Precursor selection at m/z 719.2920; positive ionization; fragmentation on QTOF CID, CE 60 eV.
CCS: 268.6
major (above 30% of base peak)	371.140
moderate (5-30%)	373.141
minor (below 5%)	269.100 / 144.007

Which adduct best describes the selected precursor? [2M+Na]+
What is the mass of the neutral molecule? 348.1508
Give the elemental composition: C18H24N2O3S
Deduce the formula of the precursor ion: C36H48N4NaO6S2+
